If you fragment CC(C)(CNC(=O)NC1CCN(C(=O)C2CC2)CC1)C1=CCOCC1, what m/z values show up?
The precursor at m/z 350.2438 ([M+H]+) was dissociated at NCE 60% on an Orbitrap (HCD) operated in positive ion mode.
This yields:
peakList = [(41.039, 4), (55.054, 8), (56.049, 6), (67.054, 10), (69.033, 71), (82.065, 5), (83.049, 4), (84.081, 57), (95.085, 4), (101.107, 4), (110.060, 11), (127.087, 100), (152.107, 11), (153.066, 13), (195.113, 14)]
